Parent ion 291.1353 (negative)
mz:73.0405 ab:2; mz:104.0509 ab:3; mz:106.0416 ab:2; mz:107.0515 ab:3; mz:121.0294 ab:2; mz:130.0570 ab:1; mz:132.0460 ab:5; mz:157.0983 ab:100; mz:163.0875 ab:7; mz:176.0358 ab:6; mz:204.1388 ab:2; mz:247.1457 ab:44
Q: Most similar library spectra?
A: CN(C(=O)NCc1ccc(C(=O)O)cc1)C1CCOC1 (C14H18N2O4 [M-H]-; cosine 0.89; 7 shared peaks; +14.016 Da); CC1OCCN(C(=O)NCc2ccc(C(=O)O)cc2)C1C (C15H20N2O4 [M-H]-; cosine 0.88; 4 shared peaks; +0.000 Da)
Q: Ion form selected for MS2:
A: [M-H]-
Q: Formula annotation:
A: C15H20N2O4
Q: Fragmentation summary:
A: 247.1457 C14H19N2O2-, 176.0358 C9H6NO3-, 163.0875 C9H11N2O-, 157.0983 C7H13N2O2-, 132.0460 C8H6NO-
Q: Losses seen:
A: CO2 (carbon dioxide) to 247.1457
Q: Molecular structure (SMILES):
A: CN(C(=O)NCc1ccc(C(=O)O)cc1)C1CCOCC1
Q: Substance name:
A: 4-({[methyl(oxan-4-yl)carbamoyl]amino}methyl)benzoic acid
Q: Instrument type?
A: Bruker timsTOF Pro 2
Q: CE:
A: 40 eV
Q: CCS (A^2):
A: 186.3
